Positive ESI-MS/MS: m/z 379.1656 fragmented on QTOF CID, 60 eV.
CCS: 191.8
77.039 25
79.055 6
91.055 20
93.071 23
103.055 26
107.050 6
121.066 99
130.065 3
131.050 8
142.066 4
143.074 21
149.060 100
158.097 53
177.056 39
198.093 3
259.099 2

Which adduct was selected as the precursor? [M+H]+. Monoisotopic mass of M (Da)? 378.1580. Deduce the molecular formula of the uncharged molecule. C22H22N2O4. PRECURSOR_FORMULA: C22H23N2O4+. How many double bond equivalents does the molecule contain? 13. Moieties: carboxylic acid; amide; benzene ring; indole. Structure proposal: CCc1cccc2c(CC(=O)NC(C(=O)O)c3ccc4c(c3)CCO4)c[nH]c12. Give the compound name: 2-(2,3-dihydro-1-benzofuran-5-yl)-2-[2-(7-ethyl-1H-indol-3-yl)acetamido]acetic acid.
